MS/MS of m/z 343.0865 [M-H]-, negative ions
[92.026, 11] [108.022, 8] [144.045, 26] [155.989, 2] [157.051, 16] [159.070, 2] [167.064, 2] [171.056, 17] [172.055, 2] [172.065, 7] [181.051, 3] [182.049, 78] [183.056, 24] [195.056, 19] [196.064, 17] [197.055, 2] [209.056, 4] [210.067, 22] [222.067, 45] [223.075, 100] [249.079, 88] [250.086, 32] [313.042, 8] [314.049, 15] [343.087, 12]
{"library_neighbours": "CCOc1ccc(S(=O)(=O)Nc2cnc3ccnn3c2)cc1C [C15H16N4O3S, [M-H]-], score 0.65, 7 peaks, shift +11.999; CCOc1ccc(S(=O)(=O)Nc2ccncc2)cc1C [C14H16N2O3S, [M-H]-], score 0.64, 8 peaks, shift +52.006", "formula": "C16H16N4O3S", "precursor_ion": "C16H15N4O3S-", "groups": "sulfonamide; benzene ring; pyridine; pyrazole", "smiles": "CCOc1ccc(S(=O)(=O)Nc2cccnc2-n2cccn2)cc1", "name": "4-ethoxy-N-[2-(1H-pyrazol-1-yl)pyridin-3-yl]benzene-1-sulfonamide", "instrument": "Bruker timsTOF Pro 2", "collision_energy": "40 eV", "ccs": "181.0"}
